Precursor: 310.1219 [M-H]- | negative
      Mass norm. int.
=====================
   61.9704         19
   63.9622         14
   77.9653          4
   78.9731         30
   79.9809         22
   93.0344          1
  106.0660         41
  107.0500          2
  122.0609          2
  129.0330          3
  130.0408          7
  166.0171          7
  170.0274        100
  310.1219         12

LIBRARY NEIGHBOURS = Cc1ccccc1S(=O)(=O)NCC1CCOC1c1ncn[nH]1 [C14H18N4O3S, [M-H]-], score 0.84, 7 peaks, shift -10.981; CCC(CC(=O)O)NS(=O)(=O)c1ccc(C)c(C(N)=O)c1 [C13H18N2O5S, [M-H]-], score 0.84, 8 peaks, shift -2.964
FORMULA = C14H21N3O3S
CLASS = Benzene and substituted derivatives / Benzenesulfonamides
NAME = tolazamide
SMILES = Cc1ccc(S(=O)(=O)NC(=O)NN2CCCCCC2)cc1
INSTRUMENT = Orbitrap ID-X, MSn scans merged into one pseudo-MS2
COLLISION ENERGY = stepped or merged NCE 20/30/40/60
